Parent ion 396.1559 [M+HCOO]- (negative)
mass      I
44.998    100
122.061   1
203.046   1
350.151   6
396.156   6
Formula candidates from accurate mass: C15H22ClN7O (+0.7 ppm), C12H22F5N3O3 (-1.2 ppm), C20H21N3O3 (-1.7 ppm); 27 CHNOPSFCl formulas within 5 ppm. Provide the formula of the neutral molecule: C20H21N3O3. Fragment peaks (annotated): 350.151 C20H20N3O3-. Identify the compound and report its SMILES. Cn1c(=O)oc2ccc(CNC(=O)NCC3CC3c3ccccc3)cc21. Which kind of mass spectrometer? Orbitrap ID-X. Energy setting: merged NCE 15/20/60.
